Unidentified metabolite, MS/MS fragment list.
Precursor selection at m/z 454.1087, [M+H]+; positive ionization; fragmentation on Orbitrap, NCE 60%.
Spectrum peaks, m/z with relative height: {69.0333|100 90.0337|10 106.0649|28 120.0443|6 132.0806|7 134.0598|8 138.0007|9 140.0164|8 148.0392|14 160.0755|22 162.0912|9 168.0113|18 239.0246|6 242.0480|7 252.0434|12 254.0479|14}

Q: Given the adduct [M+H]+, what is the neutral mass? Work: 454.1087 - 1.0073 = 453.1014 Da.
145 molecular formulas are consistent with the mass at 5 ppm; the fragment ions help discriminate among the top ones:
C12H20FN9O5S2 +0.3 ppm, 100%
C13H24N7O5PS2 -0.8 ppm, 100%
C20H16FN7O3S -1.1 ppm, 100%
C14H24ClN7O4S2 -1.2 ppm, 100%
C19H23N3O6S2 -3.1 ppm, 100%
Result: C19H23N3O6S2 (-3.1 ppm, RDBE 10). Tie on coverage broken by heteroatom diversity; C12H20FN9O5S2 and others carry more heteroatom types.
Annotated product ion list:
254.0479 C11H12NO4S+, loss of C8H12N2O2S
168.0113 C7H6NO2S+, loss of C12H18N2O4S
160.0755 C10H10NO+, loss of C9H14N2O5S2
148.0392 C8H6NO2+, loss of C11H18N2O4S2
106.0649 C7H8N+, loss of C12H16N2O6S2
90.0337 C6H4N+, loss of C13H20N2O6S2
69.0333 C4H5O+, loss of C15H19N3O5S2
Each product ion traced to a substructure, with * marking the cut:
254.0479 *c1cc(N2C(=O)C(C)CS2(=O)=O)ccc1OC
106.0649 *CCc1ccncc1
90.0337 *Cc1ccncc1
69.0333 *CC(C)C(*)=O
Hence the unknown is COc1ccc(N2C(=O)C(C)CS2(=O)=O)cc1S(=O)(=O)N(C)CCc1ccncc1, corresponding to C19H23N3O6S2.
